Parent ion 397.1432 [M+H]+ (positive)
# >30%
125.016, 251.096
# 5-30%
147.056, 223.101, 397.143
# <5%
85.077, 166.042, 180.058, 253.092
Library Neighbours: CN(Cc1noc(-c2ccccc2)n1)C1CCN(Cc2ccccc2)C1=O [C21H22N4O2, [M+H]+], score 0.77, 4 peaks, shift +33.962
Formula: C21H21ClN4O2
Fragments: 251.096 C13H16ClN2O+; 223.101 C12H16ClN2+; 147.056 C8H7N2O+; 125.016 C7H6Cl+; 85.077 C4H9N2+
Name: 2-(1-{4-[(4-chlorophenyl)methyl]-3-oxopiperazin-1-yl}ethyl)-3,4-dihydroquinazolin-4-one
Smiles: CC(c1nc2ccccc2c(=O)[nH]1)N1CCN(Cc2ccc(Cl)cc2)C(=O)C1
Instrument: Bruker timsTOF Pro 2
Collision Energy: stepped 20/40/60 eV
Ccs: 193.8
